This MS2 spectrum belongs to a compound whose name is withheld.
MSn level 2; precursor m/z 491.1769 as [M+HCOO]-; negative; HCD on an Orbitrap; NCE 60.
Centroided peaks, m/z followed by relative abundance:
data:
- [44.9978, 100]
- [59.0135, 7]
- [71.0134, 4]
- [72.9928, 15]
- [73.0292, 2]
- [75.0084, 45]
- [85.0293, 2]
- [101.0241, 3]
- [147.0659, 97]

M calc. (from [M+HCOO]-): 491.1769 - 44.9982 = 446.1787 Da
Searched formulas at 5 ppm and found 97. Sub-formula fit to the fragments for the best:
C14H23FN10O6 +0.2 ppm, 100%
C18H32F2O8S +0.2 ppm, 100%
C20H30O11 -0.3 ppm, 100%
C16H26F4N4O6 -0.3 ppm, 100%
C26H32Cl2O2 +1.7 ppm, 100%
Parsimony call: C20H30O11 (-0.3 ppm, RDBE 6) beats C26H32Cl2O2, which covers the fragments equally but needs more heteroatom kinds.
Fragment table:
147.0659 C6H11O4-, loss of C15H20O9
75.0084 C2H3O3-, loss of C19H28O10
72.9928 C2HO3-, loss of C19H30O10
71.0134 C3H3O2-, loss of C18H28O11
59.0135 C2H3O2-, loss of C19H28O11; acetate or sugar cross-ring ion
44.9978 CHO2-, loss of C20H30O11
Each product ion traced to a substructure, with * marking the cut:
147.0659 *OC(=O)C(O)C(C)(O)CC
75.0084 *OC(=O)C(*)O
72.9928 *OC(=O)C(*)O
With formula C20H30O11, the structure that explains the spectrum is c1cc(COC(=O)C(O)C(C)(O)CC)cc(OC)c1OC1OC(CO)C(O)C(O)C1O.
Stereochemical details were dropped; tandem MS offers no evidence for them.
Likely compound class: Benzene and substituted derivatives
